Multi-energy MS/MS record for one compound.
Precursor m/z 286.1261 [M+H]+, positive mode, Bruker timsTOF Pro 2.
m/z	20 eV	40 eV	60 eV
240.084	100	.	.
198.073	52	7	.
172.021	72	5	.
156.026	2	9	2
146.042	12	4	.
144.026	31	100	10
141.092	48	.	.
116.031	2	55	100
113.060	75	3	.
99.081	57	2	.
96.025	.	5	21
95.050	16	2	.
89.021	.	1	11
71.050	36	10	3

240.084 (C12H12F2NO2+) dominates at low energy and 116.031 (C5H4F2N+) at high energy.
Main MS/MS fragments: 240.084 C12H12F2NO2+, 198.073 C10H10F2NO+, 172.021 C7H4F2NO2+, 146.042 C6H6F2NO+, 144.026 C6H4F2NO+, 141.092 C8H13O2+, 116.031 C5H4F2N+, 113.060 C6H9O2+. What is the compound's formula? C14H17F2NO3. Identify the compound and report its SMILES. C(C(=O)Nc1c(O)cc(F)cc1F)C1CC(OCC)C1.
